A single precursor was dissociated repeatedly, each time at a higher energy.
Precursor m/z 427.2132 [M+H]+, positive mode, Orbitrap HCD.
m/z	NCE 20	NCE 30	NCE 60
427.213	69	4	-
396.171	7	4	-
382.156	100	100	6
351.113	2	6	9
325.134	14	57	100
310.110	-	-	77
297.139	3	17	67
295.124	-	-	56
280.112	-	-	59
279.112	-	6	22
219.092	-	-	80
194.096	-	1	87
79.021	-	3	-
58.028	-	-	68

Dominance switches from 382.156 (C24H20N3O2+) to 325.134 (C22H17N2O+) across the collision energy range.
- Elemental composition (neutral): C26H26N4O2
- Molecular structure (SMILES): CNC(=O)c1ccc2c(C(=Nc3cccc(CN(C)C)c3)c3ccccc3)c(O)[nH]c2c1
- Chemical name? MEK inhibitor
